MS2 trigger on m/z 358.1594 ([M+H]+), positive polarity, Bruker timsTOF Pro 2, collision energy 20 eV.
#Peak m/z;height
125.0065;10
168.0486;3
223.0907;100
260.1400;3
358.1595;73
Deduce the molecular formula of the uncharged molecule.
C19H23N3O2S
Anyone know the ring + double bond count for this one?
10
Functional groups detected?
amide, tertiary amine, benzene ring, piperazine, thiophene
Deduced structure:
Cc1ccc(C(=O)N2CCN(CC(=O)N(C)c3ccccc3)CC2)s1
Q: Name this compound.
N-methyl-2-[4-(5-methylthiophene-2-carbonyl)piperazin-1-yl]-N-phenylacetamide
